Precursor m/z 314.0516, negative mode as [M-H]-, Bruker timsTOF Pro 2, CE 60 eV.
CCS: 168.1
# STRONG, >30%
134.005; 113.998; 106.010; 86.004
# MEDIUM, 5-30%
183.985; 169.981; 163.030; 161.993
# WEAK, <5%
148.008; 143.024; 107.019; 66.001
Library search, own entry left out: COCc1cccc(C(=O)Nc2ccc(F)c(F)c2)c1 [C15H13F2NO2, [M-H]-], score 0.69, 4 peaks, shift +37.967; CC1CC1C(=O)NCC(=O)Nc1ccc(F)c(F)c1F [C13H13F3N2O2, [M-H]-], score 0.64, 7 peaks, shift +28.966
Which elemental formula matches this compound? C13H12ClF2N3O2
Major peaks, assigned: 169.981 C7H2ClFNO-; 161.993 C6H3ClF2N-; 134.005 C7HFNO-; 106.010 C6HFN-
Suggested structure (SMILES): CC(CC#N)N(C)C(=O)C(=O)Nc1c(F)cc(Cl)cc1F
